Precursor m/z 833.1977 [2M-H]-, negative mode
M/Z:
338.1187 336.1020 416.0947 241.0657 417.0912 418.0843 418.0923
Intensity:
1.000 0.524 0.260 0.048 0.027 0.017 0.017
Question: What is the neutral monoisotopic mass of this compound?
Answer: 417.1028
Question: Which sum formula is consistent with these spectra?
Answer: C16H23N3O6S2
Question: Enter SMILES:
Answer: CS(=O)(=O)N1CCCC1C(=O)Nc1cc(S(=O)(=O)N2CCCC2)ccc1O
Question: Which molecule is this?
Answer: N-[2-hydroxy-5-(pyrrolidine-1-sulfonyl)phenyl]-1-methanesulfonylpyrrolidine-2-carboxamide
Question: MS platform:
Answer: Bruker timsTOF Pro 2
Question: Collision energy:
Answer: 60 eV
Question: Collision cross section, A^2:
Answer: 274.2
